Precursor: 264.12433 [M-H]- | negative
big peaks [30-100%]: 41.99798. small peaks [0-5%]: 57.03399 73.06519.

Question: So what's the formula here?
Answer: C14H19NO4
Question: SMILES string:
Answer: CC(C)(C)OC(=O)NCC(C(=O)O)c1ccccc1
Question: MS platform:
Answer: Orbitrap ID-X
Question: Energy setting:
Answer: NCE 60%
